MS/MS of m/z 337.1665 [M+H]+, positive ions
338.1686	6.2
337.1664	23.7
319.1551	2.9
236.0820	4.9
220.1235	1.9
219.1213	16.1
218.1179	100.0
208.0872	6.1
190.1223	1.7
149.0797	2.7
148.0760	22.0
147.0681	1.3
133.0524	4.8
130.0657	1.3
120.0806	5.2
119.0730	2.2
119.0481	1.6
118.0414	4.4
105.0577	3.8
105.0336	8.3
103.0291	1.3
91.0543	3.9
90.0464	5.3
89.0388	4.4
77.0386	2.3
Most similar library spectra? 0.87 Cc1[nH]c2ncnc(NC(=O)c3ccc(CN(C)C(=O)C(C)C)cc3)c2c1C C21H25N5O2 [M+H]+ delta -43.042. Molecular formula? C19H20N4O2. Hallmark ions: 105.0336 = benzoyl; 91.0543 = benzyl/tropylium. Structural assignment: CC(C)C(=O)N(C)Cc1ccc(C(=O)Nc2ccc(C#N)cn2)cc1. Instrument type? Bruker timsTOF Pro 2. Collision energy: 20/40/60 eV combined. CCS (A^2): 195.9.
